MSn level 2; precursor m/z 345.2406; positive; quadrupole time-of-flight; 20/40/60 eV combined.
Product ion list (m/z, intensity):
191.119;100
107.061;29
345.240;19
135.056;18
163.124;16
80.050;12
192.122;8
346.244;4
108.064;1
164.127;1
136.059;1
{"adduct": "[M+H]+", "formula": "C18H28N6O", "smiles": "CC(C)Cn1ncc(C(=O)NCc2n[nH]c(C(C)(C)C)n2)c1C1CC1"}
